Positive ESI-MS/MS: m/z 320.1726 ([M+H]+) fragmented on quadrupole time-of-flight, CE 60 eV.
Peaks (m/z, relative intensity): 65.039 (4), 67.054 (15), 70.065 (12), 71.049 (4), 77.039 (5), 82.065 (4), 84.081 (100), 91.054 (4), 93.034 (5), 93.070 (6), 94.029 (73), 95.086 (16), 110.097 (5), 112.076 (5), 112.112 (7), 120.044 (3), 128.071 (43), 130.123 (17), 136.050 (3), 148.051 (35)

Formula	C15H21N5O3
Rdbe	8
Groups	alcohol; urea; piperidine; furan
Smiles	O=C(NCc1nc(-c2ccco2)n[nH]1)N1CCCCC1CCO
